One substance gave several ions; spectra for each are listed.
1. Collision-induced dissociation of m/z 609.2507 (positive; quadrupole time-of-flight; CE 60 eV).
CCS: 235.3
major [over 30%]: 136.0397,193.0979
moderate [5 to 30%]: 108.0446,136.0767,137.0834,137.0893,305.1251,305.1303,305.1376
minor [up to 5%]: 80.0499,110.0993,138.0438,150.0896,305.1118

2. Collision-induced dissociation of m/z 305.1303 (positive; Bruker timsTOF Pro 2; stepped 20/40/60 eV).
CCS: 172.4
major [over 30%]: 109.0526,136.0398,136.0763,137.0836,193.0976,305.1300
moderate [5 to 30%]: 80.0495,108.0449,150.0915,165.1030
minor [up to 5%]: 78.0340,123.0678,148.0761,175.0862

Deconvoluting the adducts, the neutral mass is 304.1217 from 609.2507 as [2M+H]+; 304.1230 from 305.1303 as [M+H]+.
1. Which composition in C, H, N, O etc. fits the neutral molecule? C16H17FN2O3
2. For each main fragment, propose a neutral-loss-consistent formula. from the [2M+H]+ precursor, 150.0896 C9H12NO+; 136.0397 C7H6NO2+; 108.0446 C6H6NO+; 80.0499 C5H6N+
3. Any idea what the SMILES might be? CC(CNC(=O)c1ccn(C)c(=O)c1)Oc1ccccc1F
